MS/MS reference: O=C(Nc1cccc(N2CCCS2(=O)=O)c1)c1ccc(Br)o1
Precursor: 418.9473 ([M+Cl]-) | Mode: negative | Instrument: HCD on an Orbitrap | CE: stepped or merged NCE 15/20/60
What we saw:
mz=44.9978 int=9
mz=63.9618 int=14 O2S-
mz=78.9182 int=100 Br-
mz=382.9694 int=61 C14H12BrN2O4S-
mz=418.9465 int=18
